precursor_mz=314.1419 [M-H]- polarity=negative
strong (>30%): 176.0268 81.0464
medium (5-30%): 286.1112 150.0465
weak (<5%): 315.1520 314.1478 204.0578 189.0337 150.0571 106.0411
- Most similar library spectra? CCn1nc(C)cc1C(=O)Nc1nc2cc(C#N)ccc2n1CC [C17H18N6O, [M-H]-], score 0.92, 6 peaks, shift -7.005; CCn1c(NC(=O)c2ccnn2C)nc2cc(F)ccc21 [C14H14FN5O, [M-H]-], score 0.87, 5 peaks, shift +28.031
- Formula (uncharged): C16H18FN5O
- State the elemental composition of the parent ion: C16H17FN5O-
- Characteristic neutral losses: C2H4 (ethylene) to 286.1112
- Identify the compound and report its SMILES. c1(C)cc(C(=O)Nc2nc3ccc(F)cc3n2CC)n(CC)n1
- Which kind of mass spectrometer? Bruker timsTOF Pro 2
- Which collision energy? 40 eV
- CCS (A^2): 178.5
